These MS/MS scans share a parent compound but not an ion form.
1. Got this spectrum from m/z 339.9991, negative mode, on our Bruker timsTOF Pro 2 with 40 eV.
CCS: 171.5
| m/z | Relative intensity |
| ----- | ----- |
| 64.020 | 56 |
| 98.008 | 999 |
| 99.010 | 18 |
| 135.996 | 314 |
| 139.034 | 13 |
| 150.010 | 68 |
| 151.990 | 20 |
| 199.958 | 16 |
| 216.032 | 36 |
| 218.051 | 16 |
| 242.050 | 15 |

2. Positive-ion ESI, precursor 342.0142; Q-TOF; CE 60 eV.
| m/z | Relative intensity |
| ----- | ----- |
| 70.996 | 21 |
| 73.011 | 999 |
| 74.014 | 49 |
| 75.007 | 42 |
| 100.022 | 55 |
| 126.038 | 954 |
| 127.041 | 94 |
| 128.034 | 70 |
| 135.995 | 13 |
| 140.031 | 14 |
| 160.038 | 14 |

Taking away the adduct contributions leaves 341.0064 from 339.9991 as [M-H]-; 341.0069 from 342.0142 as [M+H]+.
FORMULA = C13H12ClN3O2S2
FRAGMENTS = from the [M+H]+ precursor, 126.038 C6H8NS+; 100.022 C4H6NS+
SMILES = Cc1cnc(C(C)NS(=O)(=O)c2cc(Cl)ccc2C#N)s1
